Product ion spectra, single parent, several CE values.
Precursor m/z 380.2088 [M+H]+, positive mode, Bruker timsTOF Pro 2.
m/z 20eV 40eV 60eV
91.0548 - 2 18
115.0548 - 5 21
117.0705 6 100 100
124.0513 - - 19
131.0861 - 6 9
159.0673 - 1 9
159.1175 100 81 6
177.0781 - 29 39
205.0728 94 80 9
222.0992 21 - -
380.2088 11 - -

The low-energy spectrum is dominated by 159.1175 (C12H15+), the high-energy spectrum by 117.0705 (C9H9+).
1. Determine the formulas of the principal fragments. 222.0992 C9H12N5O2+; 205.0728 C9H9N4O2+; 177.0781 C8H9N4O+; 159.1175 C12H15+; 117.0705 C9H9+; 115.0548 C9H7+; 91.0548 C7H7+
2. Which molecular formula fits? C21H25N5O2
3. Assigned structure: Cn1ncc2c(=O)[nH]c(CCC(=O)NC3CCC(C)(C)c4ccccc43)nc21
